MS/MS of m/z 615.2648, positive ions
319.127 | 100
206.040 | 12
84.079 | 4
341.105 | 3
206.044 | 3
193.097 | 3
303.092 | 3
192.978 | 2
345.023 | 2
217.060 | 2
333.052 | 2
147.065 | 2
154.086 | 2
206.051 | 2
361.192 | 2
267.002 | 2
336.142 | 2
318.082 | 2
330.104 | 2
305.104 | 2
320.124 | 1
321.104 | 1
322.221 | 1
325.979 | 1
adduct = [2M+Na]+
formula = C14H20N2O5
smiles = CCCC(CNC(=O)C(C)NC(=O)c1ccco1)C(=O)O
instrument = Bruker timsTOF Pro 2
collision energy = 60 eV
ccs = 240.1
